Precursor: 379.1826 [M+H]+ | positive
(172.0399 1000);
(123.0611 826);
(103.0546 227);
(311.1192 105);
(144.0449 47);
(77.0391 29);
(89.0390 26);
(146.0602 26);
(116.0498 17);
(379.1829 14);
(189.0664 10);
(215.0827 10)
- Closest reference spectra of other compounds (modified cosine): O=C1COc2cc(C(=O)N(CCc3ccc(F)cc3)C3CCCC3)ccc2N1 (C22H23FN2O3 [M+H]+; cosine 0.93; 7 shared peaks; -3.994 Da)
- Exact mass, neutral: 378.1744
- Formulas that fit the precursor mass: C16H23FN8S (+0.7 ppm), C23H23FN2O2 (+2.6 ppm), C12H29ClF2N6OS (-7.1 ppm), C16H28FN2O5P (+8.8 ppm), C17H28F2N2O3S (-9.4 ppm); 78 CHNOPSFCl formulas within 10 ppm
- What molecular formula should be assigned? C23H23FN2O2
- Calc. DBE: 13
- Present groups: amide; benzene ring; aryl fluoride
- Top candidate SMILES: O=C(c1ccc(-c2cnco2)cc1)N(CCc1ccc(F)cc1)C1CCCC1
- Identify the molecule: N-cyclopentyl-N-[2-(4-fluorophenyl)ethyl]-4-(1,3-oxazol-5-yl)benzamide
- Instrument: Bruker timsTOF Pro 2
- CE: 40 eV
- Collision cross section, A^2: 195.9
